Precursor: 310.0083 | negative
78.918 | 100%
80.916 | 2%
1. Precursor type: [M-H]-
2. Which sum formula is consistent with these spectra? C13H14BrNO3
3. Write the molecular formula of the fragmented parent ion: C13H13BrNO3-
4. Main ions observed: 78.918 Br-
5. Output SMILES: C(=O)(O)C1(NC(=O)c2ccc(Br)cc2C)CCC1
6. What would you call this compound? 1-(4-bromo-2-methylbenzamido)cyclobutane-1-carboxylic acid
7. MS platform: Bruker timsTOF Pro 2
8. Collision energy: 60 eV
9. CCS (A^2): 235.4
